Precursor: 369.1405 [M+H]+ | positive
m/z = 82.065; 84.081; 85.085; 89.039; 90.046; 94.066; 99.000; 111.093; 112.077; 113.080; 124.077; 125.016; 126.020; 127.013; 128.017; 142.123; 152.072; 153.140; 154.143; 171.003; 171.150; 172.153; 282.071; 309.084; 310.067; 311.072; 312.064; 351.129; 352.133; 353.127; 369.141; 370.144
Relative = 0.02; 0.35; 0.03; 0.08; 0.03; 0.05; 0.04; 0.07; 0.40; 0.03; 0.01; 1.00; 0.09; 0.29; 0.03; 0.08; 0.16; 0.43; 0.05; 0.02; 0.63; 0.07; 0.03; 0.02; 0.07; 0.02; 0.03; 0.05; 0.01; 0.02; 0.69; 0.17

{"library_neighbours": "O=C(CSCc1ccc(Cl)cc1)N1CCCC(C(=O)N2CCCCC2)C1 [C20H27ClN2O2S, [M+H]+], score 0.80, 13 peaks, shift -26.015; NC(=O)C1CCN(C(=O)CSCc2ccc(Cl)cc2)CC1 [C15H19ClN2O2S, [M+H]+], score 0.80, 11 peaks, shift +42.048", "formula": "C18H25ClN2O2S", "rdbe": "7", "smiles": "CCCNC(=O)C1CCCN(C(=O)CSCc2cccc(Cl)c2)C1", "instrument": "Bruker timsTOF Pro 2", "collision_energy": "stepped 20/40/60 eV", "ccs": "183.8"}
